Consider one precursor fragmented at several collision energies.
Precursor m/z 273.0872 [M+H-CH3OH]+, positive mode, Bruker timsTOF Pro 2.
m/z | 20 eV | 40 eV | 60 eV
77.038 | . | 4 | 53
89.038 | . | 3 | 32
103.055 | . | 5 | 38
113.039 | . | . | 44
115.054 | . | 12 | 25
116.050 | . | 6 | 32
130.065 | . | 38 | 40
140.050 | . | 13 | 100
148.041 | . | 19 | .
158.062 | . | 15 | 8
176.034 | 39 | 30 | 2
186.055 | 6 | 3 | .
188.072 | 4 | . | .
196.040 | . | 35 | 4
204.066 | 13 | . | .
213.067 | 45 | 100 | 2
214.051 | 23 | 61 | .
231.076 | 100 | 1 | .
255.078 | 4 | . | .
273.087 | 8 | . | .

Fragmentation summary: 231.076 C12H11N2O3+, 213.067 C12H9N2O2+, 196.040 C12H6NO2+, 176.034 C9H6NO3+, 158.062 C10H8NO+, 148.041 C8H6NO2+, 130.065 C9H8N+, 116.050 C8H6N+
So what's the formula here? C15H16N2O5
Tentative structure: COCc1cc(NC(=O)c2oc(C)nc2C)cc(C(=O)O)c1
Which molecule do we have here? 3-(2,4-dimethyl-1,3-oxazole-5-amido)-5-(methoxymethyl)benzoic acid
